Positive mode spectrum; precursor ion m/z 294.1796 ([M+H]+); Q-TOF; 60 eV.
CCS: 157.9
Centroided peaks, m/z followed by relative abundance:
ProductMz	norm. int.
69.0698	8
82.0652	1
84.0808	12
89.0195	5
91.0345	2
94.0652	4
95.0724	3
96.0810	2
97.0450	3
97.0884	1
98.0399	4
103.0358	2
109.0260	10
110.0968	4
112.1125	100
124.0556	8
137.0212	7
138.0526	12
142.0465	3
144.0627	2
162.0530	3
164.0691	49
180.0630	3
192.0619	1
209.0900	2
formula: C13H22F3N3O
smiles: NC(=O)C1CN(CCN2CCCCC2)CC1C(F)(F)F
